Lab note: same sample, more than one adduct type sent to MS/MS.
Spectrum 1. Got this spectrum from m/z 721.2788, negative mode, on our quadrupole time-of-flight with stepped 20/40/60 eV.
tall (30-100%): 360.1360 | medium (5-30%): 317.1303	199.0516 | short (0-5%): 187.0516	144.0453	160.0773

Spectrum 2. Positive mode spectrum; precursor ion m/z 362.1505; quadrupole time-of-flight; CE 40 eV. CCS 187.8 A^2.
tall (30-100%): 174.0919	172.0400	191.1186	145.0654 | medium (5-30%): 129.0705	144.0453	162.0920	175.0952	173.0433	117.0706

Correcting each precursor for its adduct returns 361.1430 from 721.2788 as [2M-H]-, 361.1432 from 362.1505 as [M+H]+.
Formula: C21H19N3O3
Fragments: from the [M+H]+ precursor, 191.1186 C11H15N2O+; 174.0919 C11H12NO+; 172.0400 C10H6NO2+; 145.0654 C10H9O+; 129.0705 C10H9+
Smiles: NC(=O)C1CN(C(=O)c2c[nH]c(=O)c3ccccc23)CC1c1ccccc1
